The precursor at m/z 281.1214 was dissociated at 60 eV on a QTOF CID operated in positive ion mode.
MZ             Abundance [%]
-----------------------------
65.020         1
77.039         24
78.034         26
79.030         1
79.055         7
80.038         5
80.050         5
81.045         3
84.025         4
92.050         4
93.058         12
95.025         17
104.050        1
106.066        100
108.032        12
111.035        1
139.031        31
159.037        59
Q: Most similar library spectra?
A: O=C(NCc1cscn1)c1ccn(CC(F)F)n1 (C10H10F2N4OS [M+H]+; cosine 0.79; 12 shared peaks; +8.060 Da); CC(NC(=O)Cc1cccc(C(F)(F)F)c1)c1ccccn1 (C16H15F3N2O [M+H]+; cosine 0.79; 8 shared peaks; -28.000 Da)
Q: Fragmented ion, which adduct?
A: [M+H]+
Q: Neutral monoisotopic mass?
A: 280.1136
Q: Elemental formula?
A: C13H14F2N4O
Q: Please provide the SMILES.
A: O=C(NCCc1cccnc1)c1ccn(CC(F)F)n1
